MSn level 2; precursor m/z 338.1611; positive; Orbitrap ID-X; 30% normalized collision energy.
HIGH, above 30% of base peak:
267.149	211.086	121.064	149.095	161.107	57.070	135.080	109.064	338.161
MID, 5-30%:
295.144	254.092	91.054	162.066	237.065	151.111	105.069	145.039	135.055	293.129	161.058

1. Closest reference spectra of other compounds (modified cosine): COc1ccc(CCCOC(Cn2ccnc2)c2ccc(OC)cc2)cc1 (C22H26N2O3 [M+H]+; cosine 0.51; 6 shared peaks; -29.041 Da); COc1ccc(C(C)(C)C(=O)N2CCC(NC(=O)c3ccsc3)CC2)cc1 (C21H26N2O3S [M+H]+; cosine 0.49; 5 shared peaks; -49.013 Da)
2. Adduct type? [M+H]+
3. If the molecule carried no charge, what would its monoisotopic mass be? 337.1539
4. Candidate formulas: C18H19N5O2 (-0.2 ppm), C9H21FN9O2P (-0.5 ppm), C12H24ClF4N3O (-1.7 ppm), C13H19F4N5O (+3.7 ppm); 18 CHNOPSFCl formulas within 5 ppm
5. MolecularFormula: C18H19N5O2
6. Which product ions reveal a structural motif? 57.070 = butyl cation
7. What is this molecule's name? 4-[5-(4-tert-butylphenoxy)-1H-tetraazol-1-yl]benzamide
8. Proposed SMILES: CC(C)(C)c1ccc(Oc2nnnn2-c2ccc(C(N)=O)cc2)cc1
